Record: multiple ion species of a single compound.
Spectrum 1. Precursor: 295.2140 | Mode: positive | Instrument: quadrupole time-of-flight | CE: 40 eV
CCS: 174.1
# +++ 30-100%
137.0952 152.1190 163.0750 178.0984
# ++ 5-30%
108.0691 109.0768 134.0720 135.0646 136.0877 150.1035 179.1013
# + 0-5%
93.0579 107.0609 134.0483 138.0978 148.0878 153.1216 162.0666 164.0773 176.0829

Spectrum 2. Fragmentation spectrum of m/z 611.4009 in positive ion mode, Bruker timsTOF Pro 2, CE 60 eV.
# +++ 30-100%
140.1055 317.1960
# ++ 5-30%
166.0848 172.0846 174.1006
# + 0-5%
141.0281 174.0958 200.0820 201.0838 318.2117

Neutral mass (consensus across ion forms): 294.2067 from 295.2140 as [M+H]+, 294.2058 from 611.4009 as [2M+Na]+
1. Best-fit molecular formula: C15H26N4O2
2. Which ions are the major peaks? from the [2M+Na]+ precursor, 200.0820 C11H10N3O+; 174.1006 C8H13N3Na+; 172.0846 C8H11N3Na+; 166.0848 C7H13NNaO2+; 140.1055 C6H15NNaO+
3. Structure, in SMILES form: Cc1ccc(NC(=O)NC(CO)C(C)(C)C)c(N(C)C)n1
4. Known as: 1-[2-(dimethylamino)-6-methylpyridin-3-yl]-3-[(2S)-1-hydroxy-3,3-dimethylbutan-2-yl]urea
